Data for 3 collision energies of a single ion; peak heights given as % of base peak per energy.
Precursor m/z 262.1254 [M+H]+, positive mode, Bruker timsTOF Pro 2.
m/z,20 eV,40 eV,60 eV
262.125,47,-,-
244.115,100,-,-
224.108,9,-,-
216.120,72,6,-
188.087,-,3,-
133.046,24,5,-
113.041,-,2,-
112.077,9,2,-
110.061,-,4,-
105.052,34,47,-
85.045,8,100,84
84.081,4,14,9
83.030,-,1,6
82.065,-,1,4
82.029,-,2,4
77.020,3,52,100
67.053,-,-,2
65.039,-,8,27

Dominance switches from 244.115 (C12H16F2NO2+) to 77.020 (C3H3F2+) across the collision energy range.
1. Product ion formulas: 244.115 C12H16F2NO2+; 216.120 C11H16F2NO+; 133.046 C6H7F2O+; 105.052 C5H7F2+; 85.045 C5H6F+; 84.081 C5H10N+; 77.020 C3H3F2+; 65.039 C5H5+
2. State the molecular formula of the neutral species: C12H17F2NO3
3. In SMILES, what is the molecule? O=C(O)C1CCCN(C(=O)C2(C(F)F)CCC2)C1
